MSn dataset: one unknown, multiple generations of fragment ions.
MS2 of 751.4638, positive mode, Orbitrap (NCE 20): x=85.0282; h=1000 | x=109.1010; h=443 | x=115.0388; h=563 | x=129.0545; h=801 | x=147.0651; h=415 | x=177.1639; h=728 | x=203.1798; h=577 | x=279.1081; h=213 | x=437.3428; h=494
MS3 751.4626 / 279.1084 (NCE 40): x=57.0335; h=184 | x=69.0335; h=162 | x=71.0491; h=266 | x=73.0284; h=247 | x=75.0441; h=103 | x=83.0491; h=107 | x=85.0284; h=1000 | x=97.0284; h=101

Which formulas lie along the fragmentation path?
C41H67O12+, minus C30H48O4 gives C11H19O8+
Adduct	[M+H]+
Formula	C41H66O12
Class	Lipids and lipid-like molecules > Prenol lipids > Triterpenoids
Np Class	Terpenoids > Triterpenoids > Lupane triterpenoids
Smiles	C=C(C)C1CCC2(C(=O)O)CCC3(C)C(CCC4C5(C)CCC(OC6OCC(O)C(O)C6OC6OC(C)C(O)C(O)C6O)C(C)(CO)C5CCC43C)C12
Name	Pulchinenoside A
